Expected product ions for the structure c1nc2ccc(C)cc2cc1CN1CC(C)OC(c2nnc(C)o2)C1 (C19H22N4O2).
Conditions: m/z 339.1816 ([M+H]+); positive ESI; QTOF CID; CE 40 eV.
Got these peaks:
> (156.0818, 100) C11H10N+
> (158.0970, 50) C11H12N+
> (129.0706, 8)
> (128.0626, 3)
> (141.0578, 2) C10H7N+
Collision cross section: 180.8
